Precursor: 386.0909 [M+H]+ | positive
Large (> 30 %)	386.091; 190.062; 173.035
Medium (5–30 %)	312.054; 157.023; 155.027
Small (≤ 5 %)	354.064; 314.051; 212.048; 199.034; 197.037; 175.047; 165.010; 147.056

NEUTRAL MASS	385.0829
CANDIDATE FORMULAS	C19H16ClN3O4 (+1.8 ppm), C8H17ClF4N7O2P (+7.9 ppm), C11H23ClF2NO7P (-8.4 ppm); 161 CHNOPSFCl formulas within 10 ppm
FORMULA	C19H16ClN3O4
SMILES	COC(=O)CC(NC(=O)c1cnc2ccccn2c1=O)c1ccc(Cl)cc1
INSTRUMENT	Bruker timsTOF Pro 2
COLLISION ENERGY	20 eV
CCS	190.3
